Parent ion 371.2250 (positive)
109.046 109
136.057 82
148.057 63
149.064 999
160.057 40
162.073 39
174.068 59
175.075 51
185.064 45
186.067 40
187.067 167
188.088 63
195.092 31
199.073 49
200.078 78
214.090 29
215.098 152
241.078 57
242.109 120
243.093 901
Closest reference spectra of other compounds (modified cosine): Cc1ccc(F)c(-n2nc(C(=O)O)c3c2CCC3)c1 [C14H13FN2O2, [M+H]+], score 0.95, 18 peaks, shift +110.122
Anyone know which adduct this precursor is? [M+H]+
Give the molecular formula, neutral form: C21H27FN4O
Which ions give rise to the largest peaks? 243.093 C14H12FN2O+, 242.109 C14H13FN3+, 241.078 C14H10FN2O+, 215.098 C13H12FN2+, 187.067 C11H8FN2+, 175.075 C9H9N3O+, 174.068 C9H8N3O+, 109.046 C7H6F+
Propose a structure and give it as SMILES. CCN1CCN(C(=O)c2nn(-c3cc(C)ccc3F)c3c2CCC3)C(C)C1
Instrument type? Bruker timsTOF Pro 2
Energy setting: 60 eV
CCS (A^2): 190.4
